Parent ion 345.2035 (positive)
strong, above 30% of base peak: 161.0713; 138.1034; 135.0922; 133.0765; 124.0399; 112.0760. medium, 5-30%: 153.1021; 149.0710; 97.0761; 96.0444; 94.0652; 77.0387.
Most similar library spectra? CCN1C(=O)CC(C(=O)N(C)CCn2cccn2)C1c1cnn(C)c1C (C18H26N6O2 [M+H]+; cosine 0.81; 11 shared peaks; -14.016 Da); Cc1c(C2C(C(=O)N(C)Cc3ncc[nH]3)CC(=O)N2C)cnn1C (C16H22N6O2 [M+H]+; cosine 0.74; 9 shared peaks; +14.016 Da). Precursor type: [M+H]+. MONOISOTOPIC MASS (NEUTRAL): 344.1961. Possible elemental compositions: C17H24N6O2 (+0.4 ppm), C14H30F2N2O3S (+4.9 ppm), C19H30F2OS (-6.7 ppm); 36 CHNOPSFCl formulas within 10 ppm. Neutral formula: C17H24N6O2. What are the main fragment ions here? 161.0713 C9H9N2O+, 135.0922 C8H11N2+, 133.0765 C8H9N2+. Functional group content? amide; lactam; pyrazole. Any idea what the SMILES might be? Cc1c(C2C(C(=O)N(C)CCn3cccn3)CC(=O)N2C)cnn1C. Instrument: Bruker timsTOF Pro 2. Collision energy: 60 eV. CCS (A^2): 181.3.
